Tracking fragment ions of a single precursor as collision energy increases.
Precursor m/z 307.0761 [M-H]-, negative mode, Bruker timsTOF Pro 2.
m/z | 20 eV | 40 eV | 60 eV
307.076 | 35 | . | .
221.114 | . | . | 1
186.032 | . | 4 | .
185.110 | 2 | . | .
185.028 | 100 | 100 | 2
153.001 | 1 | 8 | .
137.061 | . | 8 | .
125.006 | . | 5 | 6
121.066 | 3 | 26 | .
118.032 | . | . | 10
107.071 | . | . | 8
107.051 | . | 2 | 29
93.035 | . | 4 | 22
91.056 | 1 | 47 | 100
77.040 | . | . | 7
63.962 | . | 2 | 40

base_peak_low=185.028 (C8H9O3S-); base_peak_high=91.056 (C7H7-)
Peak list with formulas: 185.028 C8H9O3S-, 121.066 C8H9O-, 107.051 C7H7O-, 93.035 C6H5O-, 91.056 C7H7-, 63.962 O2S-. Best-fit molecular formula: C14H16N2O4S. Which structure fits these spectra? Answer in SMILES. COCc1ccccc1S(=O)(=O)Nc1nocc1C1CC1. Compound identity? N-(4-cyclopropyl-1,2-oxazol-3-yl)-2-(methoxymethyl)benzene-1-sulfonamide.
